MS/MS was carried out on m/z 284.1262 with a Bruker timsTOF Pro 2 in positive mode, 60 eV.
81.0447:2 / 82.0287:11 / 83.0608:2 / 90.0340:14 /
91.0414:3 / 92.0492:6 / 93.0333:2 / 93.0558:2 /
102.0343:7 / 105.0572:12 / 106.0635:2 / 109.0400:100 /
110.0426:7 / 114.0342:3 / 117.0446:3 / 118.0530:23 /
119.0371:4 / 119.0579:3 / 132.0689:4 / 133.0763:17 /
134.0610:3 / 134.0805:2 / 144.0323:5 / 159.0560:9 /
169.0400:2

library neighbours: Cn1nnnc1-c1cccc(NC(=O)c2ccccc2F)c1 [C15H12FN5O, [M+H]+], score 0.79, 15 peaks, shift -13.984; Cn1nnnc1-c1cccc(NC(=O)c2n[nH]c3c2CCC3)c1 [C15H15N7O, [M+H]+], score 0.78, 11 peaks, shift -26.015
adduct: [M+H]+
formula: C13H13N7O
precursor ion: C13H14N7O+
fragments: 109.0400 C5H5N2O+; 102.0343 C7H4N+; 92.0492 C6H6N+; 90.0340 C6H4N+
smiles: Cn1cc(C(=O)Nc2cccc(-c3nnnn3C)c2)cn1
